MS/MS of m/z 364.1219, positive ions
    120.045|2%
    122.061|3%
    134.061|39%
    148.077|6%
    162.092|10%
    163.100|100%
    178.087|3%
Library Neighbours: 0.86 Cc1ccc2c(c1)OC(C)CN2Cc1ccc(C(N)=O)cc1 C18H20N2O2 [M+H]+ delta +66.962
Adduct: [M+H]+
Formula: C18H21NO5S
Smiles: COc1ccc(OC)c(S(=O)(=O)N2CC(C)Oc3cc(C)ccc32)c1
Instrument: Bruker timsTOF Pro 2
Collision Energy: 40 eV
Ccs: 181.6
